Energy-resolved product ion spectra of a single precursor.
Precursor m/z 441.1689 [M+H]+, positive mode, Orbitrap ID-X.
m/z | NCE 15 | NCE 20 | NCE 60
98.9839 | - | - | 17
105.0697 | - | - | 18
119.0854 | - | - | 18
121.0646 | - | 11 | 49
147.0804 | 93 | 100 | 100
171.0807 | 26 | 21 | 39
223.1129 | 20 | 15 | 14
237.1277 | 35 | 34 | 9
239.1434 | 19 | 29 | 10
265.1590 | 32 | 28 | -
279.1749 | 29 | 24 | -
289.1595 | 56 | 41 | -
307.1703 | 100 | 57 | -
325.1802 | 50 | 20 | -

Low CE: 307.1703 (C21H23O2+) most intense. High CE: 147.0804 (C10H11O+) most intense.
Which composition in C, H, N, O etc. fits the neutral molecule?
C21H29O8P
Ontology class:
Lipids and lipid-like molecules > Steroids and steroid derivatives > Pregnane steroids
Top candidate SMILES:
CC12C=CC(=O)C=C1CCC1C2C(O)CC2(C)C1CCC2(O)C(=O)COP(=O)(O)O
Annotated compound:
Prednisolone phosphate
